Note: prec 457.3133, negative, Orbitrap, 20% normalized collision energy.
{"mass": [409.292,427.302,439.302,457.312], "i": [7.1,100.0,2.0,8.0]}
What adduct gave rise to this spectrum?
[M-H]-
Monoisotopic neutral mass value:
458.3217
MolecularFormula:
C21H42N6O5
What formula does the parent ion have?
C21H41N6O5-
Can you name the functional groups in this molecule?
amide, alcohol, primary amine
Suggested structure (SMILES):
CC(C)CC(N)C(=O)NC(CO)C(=O)NC(CCCCN)C(=O)NC(CC(C)C)C(N)=O
Can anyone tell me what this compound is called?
LSKL, Inhibitor of Thrombospondin (TSP-1)
